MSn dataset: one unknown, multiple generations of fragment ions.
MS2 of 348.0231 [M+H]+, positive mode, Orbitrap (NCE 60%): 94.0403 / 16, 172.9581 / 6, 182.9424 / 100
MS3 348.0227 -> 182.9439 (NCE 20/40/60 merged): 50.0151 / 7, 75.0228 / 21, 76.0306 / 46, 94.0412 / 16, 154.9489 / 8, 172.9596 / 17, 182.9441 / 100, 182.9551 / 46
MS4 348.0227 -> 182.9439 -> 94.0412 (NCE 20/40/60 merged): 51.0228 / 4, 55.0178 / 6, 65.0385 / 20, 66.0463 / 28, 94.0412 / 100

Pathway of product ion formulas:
C16H15BrNO3+ -(C9H11NO2)-> C7H4BrO+
formula	C16H14BrNO3
smiles	O=C(CC)Nc1ccc(OC(=O)c2ccccc2Br)cc1
name	4-(propionylamino)phenyl 2-bromobenzoate
